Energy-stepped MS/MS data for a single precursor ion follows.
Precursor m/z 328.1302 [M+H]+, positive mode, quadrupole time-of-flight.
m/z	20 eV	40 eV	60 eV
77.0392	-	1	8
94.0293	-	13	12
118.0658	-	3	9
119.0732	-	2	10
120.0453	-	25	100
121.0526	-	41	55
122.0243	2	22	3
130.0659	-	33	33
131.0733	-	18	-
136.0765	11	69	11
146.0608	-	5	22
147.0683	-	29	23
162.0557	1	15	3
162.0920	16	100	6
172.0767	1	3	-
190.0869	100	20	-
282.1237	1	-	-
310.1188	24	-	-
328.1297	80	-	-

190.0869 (C11H12NO2+) is most intense at low collision energy but is overtaken by 120.0453 (C7H6NO+) at high collision energy.
Q: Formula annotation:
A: C17H17N3O4
Q: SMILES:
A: COc1ccccc1N1CCC(NC(=O)c2cc[nH]c(=O)c2)C1=O
